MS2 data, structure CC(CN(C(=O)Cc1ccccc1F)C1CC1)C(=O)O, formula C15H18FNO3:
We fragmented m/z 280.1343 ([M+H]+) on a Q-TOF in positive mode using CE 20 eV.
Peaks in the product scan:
{70.0663 (rel. 14) (C4H8N+); 98.0974 (rel. 5) (C6H12N+); 109.0455 (rel. 45) (C7H6F+); 126.0920 (rel. 79) (C7H12NO+); 144.1027 (rel. 100) (C7H14NO2+); 176.0878 (rel. 3) (C11H11FN+); 206.0982 (rel. 32) (C12H13FNO+); 234.1287 (rel. 2) (C14H17FNO+); 262.1249 (rel. 91) (C15H17FNO2+); 280.1357 (rel. 4) (C15H19FNO3+)}
